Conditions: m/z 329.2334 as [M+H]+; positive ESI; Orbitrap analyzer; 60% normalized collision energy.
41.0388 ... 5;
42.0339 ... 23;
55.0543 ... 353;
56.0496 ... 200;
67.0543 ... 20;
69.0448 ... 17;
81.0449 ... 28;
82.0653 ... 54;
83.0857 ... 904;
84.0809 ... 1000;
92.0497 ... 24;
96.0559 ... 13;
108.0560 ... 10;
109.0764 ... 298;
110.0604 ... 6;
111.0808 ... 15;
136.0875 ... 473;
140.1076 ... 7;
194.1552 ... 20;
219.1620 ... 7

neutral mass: 328.2263
formula: C19H28N4O
smiles: O=C(C1CCCCC1)N1CCC(N(c2ccncn2)C2CC2)CC1
